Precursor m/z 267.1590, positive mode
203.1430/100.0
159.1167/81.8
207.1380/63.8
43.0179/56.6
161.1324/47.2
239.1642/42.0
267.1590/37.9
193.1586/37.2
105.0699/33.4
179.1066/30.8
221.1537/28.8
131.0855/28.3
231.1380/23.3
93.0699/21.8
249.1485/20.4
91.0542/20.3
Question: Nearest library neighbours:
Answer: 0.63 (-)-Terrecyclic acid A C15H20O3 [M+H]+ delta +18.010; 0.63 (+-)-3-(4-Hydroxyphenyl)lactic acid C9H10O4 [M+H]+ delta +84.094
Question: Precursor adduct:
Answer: [M+H]+
Question: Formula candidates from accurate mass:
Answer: C15H22O4 (-0.3 ppm), C13H24F2OS (+0.5 ppm), C9H23N4O3P (+3.6 ppm), C12H23FO5 (-4.6 ppm), C16H23FS (+4.8 ppm); 7 CHNOPSFCl formulas within 5 ppm
Question: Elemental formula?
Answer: C15H22O4
Question: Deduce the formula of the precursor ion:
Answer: C15H23O4+
Question: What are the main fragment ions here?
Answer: 207.1380 C13H19O2+; 203.1430 C14H19O+; 161.1324 C12H17+; 159.1167 C12H15+; 43.0179 C2H3O+
Question: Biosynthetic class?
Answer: Terpenoids / Sesquiterpenoids
Question: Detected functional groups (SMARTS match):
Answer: lactone
Question: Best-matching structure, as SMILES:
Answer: CC1CCC2C(C)C(=O)OC3OC4(C)CCC1C32O4
Question: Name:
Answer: Deoxyartemisinin
Question: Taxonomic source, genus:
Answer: Artemisia
Question: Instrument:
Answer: Orbitrap ID-X, MSn scans merged into one pseudo-MS2
Question: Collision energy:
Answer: merged NCE 15/20/40/60
